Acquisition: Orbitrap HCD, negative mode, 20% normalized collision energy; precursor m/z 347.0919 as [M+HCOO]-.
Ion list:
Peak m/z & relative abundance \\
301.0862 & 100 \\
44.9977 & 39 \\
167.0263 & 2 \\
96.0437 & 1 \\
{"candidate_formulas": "C15H15ClN4O (+0.9 ppm), C15H14F4O2 (+2.3 ppm), C15H23ClS2 (+2.4 ppm), C7H13F3N6O4 (-4.4 ppm); 26 CHNOPSFCl formulas within 5 ppm", "formula": "C15H15ClN4O", "fragments": "301.0862 C15H14ClN4O-", "groups": "benzene ring; furan; aryl chloride", "smiles": "Cc1nc(NCc2ccc(-c3cccc(Cl)c3C)o2)n[nH]1"}
